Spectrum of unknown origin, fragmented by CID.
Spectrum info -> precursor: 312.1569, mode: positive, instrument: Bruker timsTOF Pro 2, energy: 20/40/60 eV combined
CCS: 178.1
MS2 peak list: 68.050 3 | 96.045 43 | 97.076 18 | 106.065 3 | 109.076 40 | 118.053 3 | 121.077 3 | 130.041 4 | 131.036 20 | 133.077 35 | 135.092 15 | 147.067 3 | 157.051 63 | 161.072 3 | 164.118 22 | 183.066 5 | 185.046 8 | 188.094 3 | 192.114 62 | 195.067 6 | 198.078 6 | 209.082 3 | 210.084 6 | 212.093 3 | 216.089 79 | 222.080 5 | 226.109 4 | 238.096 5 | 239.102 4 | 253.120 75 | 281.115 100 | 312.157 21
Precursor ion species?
[M+H]+
Write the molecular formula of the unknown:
C15H17N7O
Substructures:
lactam; nitrile; pyrazole
Propose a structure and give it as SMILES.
Cc1c(C2C(Nc3ccc(C#N)nn3)CC(=O)N2C)cnn1C
